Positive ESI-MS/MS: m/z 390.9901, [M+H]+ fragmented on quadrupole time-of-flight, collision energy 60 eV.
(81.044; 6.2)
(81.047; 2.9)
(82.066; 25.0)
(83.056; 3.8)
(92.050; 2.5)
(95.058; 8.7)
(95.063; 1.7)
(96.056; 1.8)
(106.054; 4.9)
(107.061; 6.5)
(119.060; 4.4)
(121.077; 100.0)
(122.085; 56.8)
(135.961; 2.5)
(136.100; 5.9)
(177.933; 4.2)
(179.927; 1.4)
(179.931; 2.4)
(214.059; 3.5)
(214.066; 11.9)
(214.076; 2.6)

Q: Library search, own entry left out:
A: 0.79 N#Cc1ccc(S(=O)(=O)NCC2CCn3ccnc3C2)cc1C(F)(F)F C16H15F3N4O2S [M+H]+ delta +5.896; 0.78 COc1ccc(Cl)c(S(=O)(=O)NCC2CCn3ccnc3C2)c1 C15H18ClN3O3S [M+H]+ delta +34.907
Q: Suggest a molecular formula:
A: C12H15BrN4O2S2
Q: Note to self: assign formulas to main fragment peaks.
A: 214.066 C8H12N3O2S+; 122.085 C7H10N2+; 121.077 C7H9N2+; 107.061 C6H7N2+; 82.066 C5H8N+
Q: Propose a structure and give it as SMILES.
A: Cc1nc(S(=O)(=O)NCC2CCc3nccn3C2)sc1Br
